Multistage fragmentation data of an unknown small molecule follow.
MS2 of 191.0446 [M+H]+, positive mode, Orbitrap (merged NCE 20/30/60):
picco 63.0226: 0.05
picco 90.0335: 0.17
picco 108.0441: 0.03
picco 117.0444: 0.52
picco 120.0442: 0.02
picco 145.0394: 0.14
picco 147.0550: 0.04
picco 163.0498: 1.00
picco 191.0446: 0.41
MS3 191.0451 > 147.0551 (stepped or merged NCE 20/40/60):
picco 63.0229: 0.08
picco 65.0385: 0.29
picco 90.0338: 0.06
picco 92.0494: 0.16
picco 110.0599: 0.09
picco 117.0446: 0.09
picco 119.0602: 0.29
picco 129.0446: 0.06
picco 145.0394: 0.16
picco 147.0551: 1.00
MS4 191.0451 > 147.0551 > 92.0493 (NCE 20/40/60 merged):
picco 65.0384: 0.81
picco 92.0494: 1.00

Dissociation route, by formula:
C9H7N2O3+ -(CO2)-> C8H7N2O+ -(C2HNO)-> C6H6N+
Formula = C9H6N2O3
Smiles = O=C(O)c1ccc2c(=O)[nH]ccc2n1
